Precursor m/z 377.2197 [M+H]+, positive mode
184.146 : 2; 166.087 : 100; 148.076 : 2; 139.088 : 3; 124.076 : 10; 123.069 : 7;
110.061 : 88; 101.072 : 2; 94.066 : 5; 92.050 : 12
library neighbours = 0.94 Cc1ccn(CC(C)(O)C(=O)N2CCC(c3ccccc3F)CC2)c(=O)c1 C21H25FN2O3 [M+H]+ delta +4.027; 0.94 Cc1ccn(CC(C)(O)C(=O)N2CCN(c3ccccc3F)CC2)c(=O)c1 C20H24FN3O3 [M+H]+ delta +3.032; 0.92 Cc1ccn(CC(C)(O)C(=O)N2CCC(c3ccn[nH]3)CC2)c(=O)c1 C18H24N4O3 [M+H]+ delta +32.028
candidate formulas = C14H31F3N4O2S (+1.2 ppm), C19H28N4O4 (+3.6 ppm), C17H30F2N4OS (+4.2 ppm), C20H29FN4S (+7.2 ppm); 44 CHNOPSFCl formulas within 10 ppm
formula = C19H28N4O4
smiles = OC(C)(Cn1ccc(C)cc1=O)C(=O)N1CCC(N2CCCNC2=O)CC1
instrument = Bruker timsTOF Pro 2
collision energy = 60 eV
ccs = 185.1
